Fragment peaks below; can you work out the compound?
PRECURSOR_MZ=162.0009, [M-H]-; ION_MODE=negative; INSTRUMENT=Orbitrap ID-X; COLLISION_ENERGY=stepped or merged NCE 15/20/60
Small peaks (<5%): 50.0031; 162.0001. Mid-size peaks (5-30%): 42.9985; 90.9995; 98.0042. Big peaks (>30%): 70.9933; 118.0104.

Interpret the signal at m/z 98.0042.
C4HFNO-
Predicted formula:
C5H3F2NO3
Total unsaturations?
4
Please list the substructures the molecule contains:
carboxylic acid
Connectivity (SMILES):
O=C(O)c1ocnc1C(F)F
